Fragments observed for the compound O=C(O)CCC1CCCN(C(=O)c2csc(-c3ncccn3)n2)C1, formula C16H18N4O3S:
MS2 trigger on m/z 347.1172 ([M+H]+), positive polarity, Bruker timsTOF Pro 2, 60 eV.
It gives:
- high (> 30 %): 190.006 [C8H4N3OS+],162.013 [C7H4N3S+]
- mid (5–30 %): 123.000 [C5H3N2S+]
CCS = 171.0
